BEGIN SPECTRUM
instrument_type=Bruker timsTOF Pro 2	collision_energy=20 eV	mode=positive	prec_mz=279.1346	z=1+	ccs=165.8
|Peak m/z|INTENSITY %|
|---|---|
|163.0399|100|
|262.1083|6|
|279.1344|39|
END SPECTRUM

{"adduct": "[M+H]+", "candidate_formulas": "C7H15F5N6 (-1.8 ppm), C14H18N2O4 (+2.4 ppm), C12H20F2N2OS (+3.2 ppm), C14H18F4O (-7.4 ppm), C11H22N2O4S (-9.7 ppm); 20 CHNOPSFCl formulas within 10 ppm", "formula": "C14H18N2O4", "fragments": "262.1083 C14H16NO4+; 163.0399 C9H7O3+", "neutral_losses": "H3N (ammonia) to 262.1083", "smiles": "O=C(c1ccc2c(c1)OCCO2)N1CCOC(CN)C1", "name": "1-[4-(2,3-dihydro-1,4-benzodioxine-6-carbonyl)morpholin-2-yl]methanamine"}
